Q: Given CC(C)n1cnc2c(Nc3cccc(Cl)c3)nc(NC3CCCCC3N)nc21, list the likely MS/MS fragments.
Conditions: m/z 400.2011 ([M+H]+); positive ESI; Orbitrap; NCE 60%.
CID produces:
261.0658 999 C11H10ClN6+
81.0697 629 C6H9+
244.0392 210 C11H7ClN5+
79.0540 161 C6H7+
56.0494 157 C3H6N+
341.1288 116 C17H18ClN6+
98.0963 105 C6H12N+
273.0661 74 C12H10ClN6+
134.0461 68
299.0818 53 C14H12ClN6+
109.0507 44
219.0438 43
324.1023 40 C17H15ClN5+
303.1137 37 C14H16ClN6+
259.0515 22
214.1092 22 C11H12N5+
